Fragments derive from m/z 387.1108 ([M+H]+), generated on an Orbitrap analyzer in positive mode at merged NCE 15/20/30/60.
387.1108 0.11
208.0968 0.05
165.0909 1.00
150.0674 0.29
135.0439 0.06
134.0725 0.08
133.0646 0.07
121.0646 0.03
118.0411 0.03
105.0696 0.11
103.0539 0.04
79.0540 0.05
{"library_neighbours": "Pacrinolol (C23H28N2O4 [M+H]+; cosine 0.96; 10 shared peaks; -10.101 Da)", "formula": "C20H19ClN2O4", "fragments": "208.0968 C11H14NO3+, 165.0909 C10H13O2+, 135.0439 C8H7O2+, 133.0646 C9H9O+, 105.0696 C8H9+", "rdbe": "12", "smiles": "COc1cc(CCNC(=O)c2cc(-c3ccccc3Cl)on2)ccc1OC"}
